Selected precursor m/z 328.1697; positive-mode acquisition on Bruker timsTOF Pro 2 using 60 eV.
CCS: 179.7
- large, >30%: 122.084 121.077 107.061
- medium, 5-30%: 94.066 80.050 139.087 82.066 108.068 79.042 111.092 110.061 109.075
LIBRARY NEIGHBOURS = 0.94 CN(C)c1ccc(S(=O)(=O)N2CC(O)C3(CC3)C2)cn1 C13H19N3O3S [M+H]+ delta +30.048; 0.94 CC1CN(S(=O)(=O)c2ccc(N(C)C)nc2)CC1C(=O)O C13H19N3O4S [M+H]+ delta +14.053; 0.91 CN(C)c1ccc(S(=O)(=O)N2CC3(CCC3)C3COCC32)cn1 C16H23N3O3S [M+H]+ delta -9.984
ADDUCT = [M+H]+
FORMULA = C15H25N3O3S
SMILES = CC(C)C1CN(S(=O)(=O)c2ccc(N(C)C)nc2)CCCO1
